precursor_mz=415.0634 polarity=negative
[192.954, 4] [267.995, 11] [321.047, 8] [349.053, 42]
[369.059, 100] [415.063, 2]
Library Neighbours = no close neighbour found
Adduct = [M+HCOO]-
Neutral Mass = 370.0667
Formula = C15H16ClFN4O2S
Smiles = O=S(=O)(c1ccc(Cl)cc1F)N1CCC(Nc2cccnn2)CC1
Instrument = Bruker timsTOF Pro 2
Collision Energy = 20 eV
Ccs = 188.6
